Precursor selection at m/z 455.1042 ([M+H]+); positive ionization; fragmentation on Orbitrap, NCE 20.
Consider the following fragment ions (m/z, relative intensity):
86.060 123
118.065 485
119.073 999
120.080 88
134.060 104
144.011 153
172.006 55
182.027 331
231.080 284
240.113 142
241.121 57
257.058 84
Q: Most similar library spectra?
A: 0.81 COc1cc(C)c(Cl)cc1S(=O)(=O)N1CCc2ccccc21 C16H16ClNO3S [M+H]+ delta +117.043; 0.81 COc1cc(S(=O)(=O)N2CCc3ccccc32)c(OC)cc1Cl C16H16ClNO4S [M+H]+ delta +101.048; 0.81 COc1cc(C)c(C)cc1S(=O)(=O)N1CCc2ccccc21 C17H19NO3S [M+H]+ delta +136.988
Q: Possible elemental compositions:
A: C16H26Cl2F2O8 (-0.8 ppm), C19H21ClFN4O4P (-0.8 ppm), C18H22N4O6S2 (-2.5 ppm), C18H20ClFN6O3S (-4.6 ppm), C12H19ClF4N6O6 (-4.7 ppm); 177 CHNOPSFCl formulas within 5 ppm
Q: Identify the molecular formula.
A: C18H22N4O6S2
Q: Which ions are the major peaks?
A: 257.058 C10H13N2O4S+, 231.080 C9H15N2O3S+, 182.027 C8H8NO2S+, 144.011 C5H6NO2S+, 120.080 C8H10N+, 119.073 C8H9N+, 118.065 C8H8N+, 86.060 C4H8NO+
Q: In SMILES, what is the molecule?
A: Cn1cc(S(=O)(=O)N2CCOCC2)cc1C(=O)NS(=O)(=O)N1CCc2ccccc21
